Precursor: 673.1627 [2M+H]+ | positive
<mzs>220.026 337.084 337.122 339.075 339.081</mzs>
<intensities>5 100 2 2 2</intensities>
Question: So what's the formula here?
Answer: C16H17FN2OS2
Question: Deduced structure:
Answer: N1(C(=O)c2cnc(Cc3ccc(F)cc3)s2)CCCSCC1
Question: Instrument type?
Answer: Bruker timsTOF Pro 2
Question: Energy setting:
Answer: 40 eV
Question: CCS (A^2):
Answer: 244.3
